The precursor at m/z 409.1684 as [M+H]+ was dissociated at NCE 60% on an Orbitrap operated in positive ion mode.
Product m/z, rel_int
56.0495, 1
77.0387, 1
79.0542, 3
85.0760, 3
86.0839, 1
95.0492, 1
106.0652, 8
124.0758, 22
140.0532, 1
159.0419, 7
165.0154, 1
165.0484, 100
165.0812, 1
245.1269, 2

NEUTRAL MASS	408.1596
FORMULA	C20H23F3N4S
RDBE	10
GROUPS	tertiary amine, aniline nitrogen, benzene ring, pyridine, piperazine, trifluoromethyl
SMILES	Cc1cc(C)nc(NC(=S)N2CCN(Cc3ccc(C(F)(F)F)cc3)CC2)c1
